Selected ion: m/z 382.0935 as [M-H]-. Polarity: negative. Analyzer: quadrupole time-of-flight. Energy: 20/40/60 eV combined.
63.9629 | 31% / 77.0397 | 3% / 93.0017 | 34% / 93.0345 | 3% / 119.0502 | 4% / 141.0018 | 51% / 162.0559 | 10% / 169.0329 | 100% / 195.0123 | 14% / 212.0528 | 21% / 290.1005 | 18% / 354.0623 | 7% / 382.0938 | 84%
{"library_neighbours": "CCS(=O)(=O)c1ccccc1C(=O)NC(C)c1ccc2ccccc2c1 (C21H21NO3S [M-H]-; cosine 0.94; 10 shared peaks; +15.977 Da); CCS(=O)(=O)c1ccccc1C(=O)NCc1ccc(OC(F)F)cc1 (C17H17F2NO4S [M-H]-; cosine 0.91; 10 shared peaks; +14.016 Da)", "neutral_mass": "383.1003", "formula": "C18H19F2NO4S", "smiles": "CCS(=O)(=O)c1ccccc1C(=O)NC(C)c1cccc(OC(F)F)c1"}
